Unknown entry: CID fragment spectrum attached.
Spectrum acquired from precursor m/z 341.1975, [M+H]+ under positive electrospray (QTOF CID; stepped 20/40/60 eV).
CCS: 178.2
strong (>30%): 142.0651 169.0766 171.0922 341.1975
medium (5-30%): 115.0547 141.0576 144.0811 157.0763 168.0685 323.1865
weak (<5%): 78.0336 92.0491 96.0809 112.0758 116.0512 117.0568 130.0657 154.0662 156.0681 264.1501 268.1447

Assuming [M+H]+, subtracting the adduct gives 341.1975 - 1.0073 = 340.1902 Da for the neutral.
38 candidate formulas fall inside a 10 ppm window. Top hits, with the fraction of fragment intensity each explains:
C10H26FN8O2P +0.5 ppm, 74%
C19H24N4O2 +0.9 ppm, 99%
C9H22F2N10O2 +2.0 ppm, 88%
C15H20N10 +8.8 ppm, 93%
Flag: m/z 323.1865 has no C15H20N10-derived formula; C19H24N4O2 gives C19H23N4O+.
Record: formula C19H24N4O2; mass accuracy +0.9 ppm; RDBE 10; chosen by fragment support.
Formulas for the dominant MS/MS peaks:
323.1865 C19H23N4O+, loss of water (H2O)
171.0922 C11H11N2+, loss of C8H14N2O2
169.0766 C11H9N2+, loss of C8H16N2O2
142.0651 C10H8N+, loss of C9H17N3O2
141.0576 C10H7N+, loss of C9H18N3O2
Result: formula C19H24N4O2, SMILES CNC(=O)CC1(O)CCCN(Cc2ccc(-c3ccccn3)nc2)C1
Caveat: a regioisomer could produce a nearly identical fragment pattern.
